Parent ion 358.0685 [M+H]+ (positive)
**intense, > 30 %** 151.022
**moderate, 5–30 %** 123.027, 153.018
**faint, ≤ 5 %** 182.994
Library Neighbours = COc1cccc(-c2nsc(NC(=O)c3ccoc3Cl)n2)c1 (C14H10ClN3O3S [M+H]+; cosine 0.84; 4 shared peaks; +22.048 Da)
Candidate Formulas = C10H17Cl2N5O5 (+1.5 ppm), C17H15N3O2S2 (+1.8 ppm), C17H7F4N5 (-7.1 ppm), C10H20N3O5PS2 (+8.5 ppm), C7H16F4N5O3PS (-9.9 ppm); 126 CHNOPSFCl formulas within 10 ppm
Formula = C17H15N3O2S2
Precursor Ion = C17H16N3O2S2+
Fragments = 151.022 C8H7OS+; 123.027 C7H7S+
Smiles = COc1cccc(-c2nsc(NC(=O)c3ccccc3SC)n2)c1
Instrument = Bruker timsTOF Pro 2
Collision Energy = 40 eV
Ccs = 183.3
